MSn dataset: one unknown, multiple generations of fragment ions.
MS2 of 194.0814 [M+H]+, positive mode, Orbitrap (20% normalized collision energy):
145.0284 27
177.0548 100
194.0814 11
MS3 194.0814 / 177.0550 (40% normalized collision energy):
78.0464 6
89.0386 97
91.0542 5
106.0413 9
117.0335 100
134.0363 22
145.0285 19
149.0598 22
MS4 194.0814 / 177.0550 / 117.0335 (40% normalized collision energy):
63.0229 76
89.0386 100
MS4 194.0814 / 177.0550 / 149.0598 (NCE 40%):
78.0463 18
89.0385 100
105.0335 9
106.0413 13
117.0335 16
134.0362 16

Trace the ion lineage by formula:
C10H12NO3+, minus H3N gives C10H9O3+, minus C2H4O2 gives C8H5O+
C10H12NO3+, minus H3N gives C10H9O3+, minus CO gives C9H9O2+
- Which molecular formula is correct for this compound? C10H11NO3
- Can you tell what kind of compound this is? Phenylpropanoids and polyketides > Cinnamic acids and derivatives > Hydroxycinnamic acids and derivatives
- Proposed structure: COc1cc(C=CC(N)=O)ccc1O
- Name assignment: Ferulamide
- Source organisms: Hypecoum imberbe
